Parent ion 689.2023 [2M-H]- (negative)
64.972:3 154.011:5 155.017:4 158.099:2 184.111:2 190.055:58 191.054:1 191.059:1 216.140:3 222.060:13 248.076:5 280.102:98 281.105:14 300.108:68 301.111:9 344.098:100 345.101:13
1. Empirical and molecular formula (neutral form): C15H20FNO5S
2. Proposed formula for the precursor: C30H39F2N2O10S2-
3. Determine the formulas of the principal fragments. 280.102 C14H18NO3S-; 248.076 C13H14NO2S-; 190.055 C7H12NO3S-; 64.972 HO2S-
4. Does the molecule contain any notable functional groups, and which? carboxylic acid; methoxy; sulfonamide; benzene ring; aryl fluoride
5. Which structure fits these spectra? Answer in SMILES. COC1CC(CCNS(=O)(=O)c2cc(C)cc(C(=O)O)c2F)C1
6. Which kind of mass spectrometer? Bruker timsTOF Pro 2
7. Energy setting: stepped 20/40/60 eV
8. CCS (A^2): 250.5
